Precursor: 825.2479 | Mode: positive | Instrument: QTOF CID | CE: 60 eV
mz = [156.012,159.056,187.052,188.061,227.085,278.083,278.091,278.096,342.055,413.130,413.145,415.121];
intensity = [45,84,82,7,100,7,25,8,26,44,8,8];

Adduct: [2M+H]+
Neutral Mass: 412.1205
Formula: C20H20N4O4S
Fragments: 159.056 C9H7N2O+, 156.012 C6H6NO2S+
Smiles: O=C(Cc1n[nH]c(=O)c2ccccc12)Nc1ccc(S(=O)(=O)N2CCCC2)cc1
